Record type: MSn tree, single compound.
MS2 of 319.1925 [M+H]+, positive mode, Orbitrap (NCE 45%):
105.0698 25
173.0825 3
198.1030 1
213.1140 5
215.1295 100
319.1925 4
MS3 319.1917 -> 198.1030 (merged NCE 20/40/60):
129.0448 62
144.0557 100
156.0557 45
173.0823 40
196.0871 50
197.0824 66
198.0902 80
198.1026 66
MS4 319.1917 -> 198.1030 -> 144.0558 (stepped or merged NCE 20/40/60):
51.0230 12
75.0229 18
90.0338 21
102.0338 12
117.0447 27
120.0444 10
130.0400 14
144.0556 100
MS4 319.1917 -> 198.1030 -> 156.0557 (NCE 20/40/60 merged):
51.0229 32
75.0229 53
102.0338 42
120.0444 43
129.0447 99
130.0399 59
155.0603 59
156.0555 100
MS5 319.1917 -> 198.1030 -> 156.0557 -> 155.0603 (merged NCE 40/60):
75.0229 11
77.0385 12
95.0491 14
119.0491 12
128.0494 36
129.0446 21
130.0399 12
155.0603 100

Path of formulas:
C20H23N4+ -(C8H11N)-> C12H12N3+ -(C4H6)-> C8H6N3+
C20H23N4+ -(C8H11N)-> C12H12N3+ -(C3H6)-> C9H6N3+
Question: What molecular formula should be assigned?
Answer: C20H22N4
Question: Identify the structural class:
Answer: Diazanaphthalenes / Benzodiazines
Question: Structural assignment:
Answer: CC(Nc1nc(N2CCCC2)nc2ccccc12)c1ccccc1
Question: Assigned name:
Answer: importazole
